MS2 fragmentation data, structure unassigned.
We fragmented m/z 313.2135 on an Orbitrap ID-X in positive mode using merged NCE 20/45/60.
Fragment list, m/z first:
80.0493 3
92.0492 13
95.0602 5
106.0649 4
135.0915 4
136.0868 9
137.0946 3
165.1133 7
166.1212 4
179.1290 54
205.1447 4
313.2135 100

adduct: [M+H]+
formula: C17H24N6
smiles: n1ccc(CN2CCN(c3cc(C)nc(N(C)C)n3)CC2)cc1
name: N,N,4-trimethyl-6-{4-[(pyridin-4-yl)methyl]piperazin-1-yl}pyrimidin-2-amine
